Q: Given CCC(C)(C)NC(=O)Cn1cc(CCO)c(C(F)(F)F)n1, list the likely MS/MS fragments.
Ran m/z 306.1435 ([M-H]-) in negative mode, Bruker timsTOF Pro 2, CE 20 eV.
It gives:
strong (>30%): 306.1441 [C13H19F3N3O2-] 143.0429 [C6H5F2N2-] 193.0593 [C7H8F3N2O-] 276.1329 [C12H17F3N3O-]
medium (5-30%): 163.0490 [C6H6F3N2-] 148.0258 [C5H3F3N2-] 93.0462 [C5H5N2-]
weak (<5%): 256.1271 [C12H16F2N3O-] 179.0429 123.0373
CCS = 169.2
